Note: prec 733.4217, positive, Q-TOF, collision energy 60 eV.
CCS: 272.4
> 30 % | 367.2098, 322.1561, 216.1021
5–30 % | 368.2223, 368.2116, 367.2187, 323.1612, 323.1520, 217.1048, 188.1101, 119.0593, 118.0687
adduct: [2M+H]+
formula: C21H26N4O2
fragments: 322.1561 C19H20N3O2+; 216.1021 C13H14NO2+; 119.0593 C7H7N2+
smiles: Cc1cc(CN(C)C)cc(NC(=O)C2CC(=O)N(C)C2c2cccnc2)c1
name: N-{3-[(dimethylamino)methyl]-5-methylphenyl}-1-methyl-5-oxo-2-(pyridin-3-yl)pyrrolidine-3-carboxamide
